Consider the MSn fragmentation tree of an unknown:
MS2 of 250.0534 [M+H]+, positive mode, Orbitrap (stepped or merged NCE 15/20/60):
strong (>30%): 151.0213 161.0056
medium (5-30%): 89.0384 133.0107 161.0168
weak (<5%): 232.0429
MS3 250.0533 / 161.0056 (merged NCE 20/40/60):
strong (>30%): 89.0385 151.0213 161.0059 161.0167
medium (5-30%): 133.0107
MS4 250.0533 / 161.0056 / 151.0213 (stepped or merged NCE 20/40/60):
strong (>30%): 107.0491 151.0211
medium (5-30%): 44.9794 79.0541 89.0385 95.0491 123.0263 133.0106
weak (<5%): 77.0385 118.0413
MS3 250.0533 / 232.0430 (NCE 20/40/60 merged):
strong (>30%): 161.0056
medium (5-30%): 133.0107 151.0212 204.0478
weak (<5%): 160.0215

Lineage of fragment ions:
C12H12NO3S+, minus C3H7NO2 gives C9H5OS+
C12H12NO3S+, minus H2O gives C12H10NO2S+
Formula: C12H11NO3S
Smiles: CC(NC(=O)c1ccc2sccc2c1)C(=O)O
